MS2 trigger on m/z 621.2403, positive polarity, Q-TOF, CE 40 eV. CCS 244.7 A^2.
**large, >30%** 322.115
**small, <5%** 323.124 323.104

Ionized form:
[2M+Na]+
What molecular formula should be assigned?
C14H16F3N3O
How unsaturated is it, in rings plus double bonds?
7
